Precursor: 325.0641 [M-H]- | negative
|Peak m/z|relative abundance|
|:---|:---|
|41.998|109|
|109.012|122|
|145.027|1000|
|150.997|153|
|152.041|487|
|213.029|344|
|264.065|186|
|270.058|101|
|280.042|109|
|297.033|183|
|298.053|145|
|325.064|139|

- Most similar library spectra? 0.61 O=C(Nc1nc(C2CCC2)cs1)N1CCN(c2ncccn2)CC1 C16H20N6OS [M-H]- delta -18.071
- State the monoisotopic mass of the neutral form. 326.0701
- Which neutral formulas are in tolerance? C17H14N2O3S (-3.5 ppm), C11H13F3N2O6 (-3.7 ppm), C15H13F3N2OS (+4.0 ppm), C10H19F4O3PS (-4.6 ppm); 43 CHNOPSFCl formulas within 5 ppm
- What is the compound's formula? C15H13F3N2OS
- Assign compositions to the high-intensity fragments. 297.033 C13H8F3N2OS-, 152.041 C7H8N2S-, 145.027 C7H4F3-
- Precursor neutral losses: C2H4 (ethylene) to 297.033
- SMILES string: O=C(Nc1nc2c(s1)CCCC2)c1cccc(C(F)(F)F)c1
- Instrument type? Orbitrap ID-X
- CE: NCE 60%
